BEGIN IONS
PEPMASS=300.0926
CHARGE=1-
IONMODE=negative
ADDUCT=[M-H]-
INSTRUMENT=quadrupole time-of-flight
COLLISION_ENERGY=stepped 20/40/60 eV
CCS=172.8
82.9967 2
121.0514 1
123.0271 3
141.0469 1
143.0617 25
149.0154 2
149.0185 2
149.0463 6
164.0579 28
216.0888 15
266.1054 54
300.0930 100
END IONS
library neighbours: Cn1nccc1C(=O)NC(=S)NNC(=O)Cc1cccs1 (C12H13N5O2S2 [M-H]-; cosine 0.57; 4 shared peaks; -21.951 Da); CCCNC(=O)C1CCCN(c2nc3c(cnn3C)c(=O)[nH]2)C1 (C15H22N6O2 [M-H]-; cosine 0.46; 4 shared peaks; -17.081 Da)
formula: C14H15N5OS
fragments: 216.0888 C10H10N5O-, 164.0579 C6H6N5O-, 149.0463 C6H5N4O-
smiles: Cn1ncc2c(=O)[nH]c(N3CCCC3c3cccs3)nc21
name: 1-methyl-6-[2-(thiophen-2-yl)pyrrolidin-1-yl]-1H,4H,5H-pyrazolo[3,4-d]pyrimidin-4-one
